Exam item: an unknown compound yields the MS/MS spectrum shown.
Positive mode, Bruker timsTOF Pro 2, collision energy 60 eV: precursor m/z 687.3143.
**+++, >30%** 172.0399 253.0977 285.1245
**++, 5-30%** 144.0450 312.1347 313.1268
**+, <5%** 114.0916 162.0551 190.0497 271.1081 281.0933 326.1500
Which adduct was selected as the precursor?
[2M+H]+
What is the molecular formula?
C18H21N3O4
Predicted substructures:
amide; methoxy; benzene ring; pyridine; pyrrolidine
Q: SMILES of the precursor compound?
CNC(=O)C1(COC)CCCN1C(=O)c1cc2ccccc2c(=O)[nH]1
